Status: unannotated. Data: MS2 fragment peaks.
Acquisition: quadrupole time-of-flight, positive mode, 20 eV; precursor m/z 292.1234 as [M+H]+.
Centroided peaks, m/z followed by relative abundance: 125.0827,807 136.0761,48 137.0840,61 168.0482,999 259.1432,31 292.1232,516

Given [M+H]+, one obtains M = 292.1234 - 1.0073 = 291.1161 Da.
Formula: C13H17N5OS, +2.6 ppm, RDBE 8 (one of 26 candidates at 10 ppm).
Main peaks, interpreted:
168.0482 C8H10NOS+, loss of C5H8N4
136.0761 C8H10NO+, loss of C5H8N4S
125.0827 C5H9N4+, loss of C8H9NOS
The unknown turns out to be 5-{[(4-methoxy-5-methylpyridin-2-yl)methyl]sulfanyl}-4-(prop-2-en-1-yl)-4H-1,2,4-triazol-3-amine; its formula is C13H17N5OS and its SMILES is C=CCn1c(N)nnc1SCc1cc(OC)c(C)cn1.
